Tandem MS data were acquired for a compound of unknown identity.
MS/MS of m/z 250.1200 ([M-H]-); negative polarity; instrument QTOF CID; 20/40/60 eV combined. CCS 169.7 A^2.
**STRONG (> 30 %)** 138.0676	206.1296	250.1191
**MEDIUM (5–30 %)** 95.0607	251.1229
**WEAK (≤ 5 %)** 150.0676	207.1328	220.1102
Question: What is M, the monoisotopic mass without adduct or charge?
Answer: 251.1270
Question: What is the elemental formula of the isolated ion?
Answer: C12H16N3O3-
Question: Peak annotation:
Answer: 206.1296 C11H16N3O-; 138.0676 C6H8N3O-; 95.0607 C5H7N2-
Question: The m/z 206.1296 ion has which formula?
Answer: C11H16N3O-
Question: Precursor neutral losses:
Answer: CO2 (carbon dioxide) to 206.1296
Question: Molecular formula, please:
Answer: C12H17N3O3
Question: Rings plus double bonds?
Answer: 6
Question: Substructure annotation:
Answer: carboxylic acid, amide, pyrrolidine, pyrazole
Question: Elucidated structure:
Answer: Cc1c(C(=O)N2CCC(C)(C(=O)O)C2)cnn1C
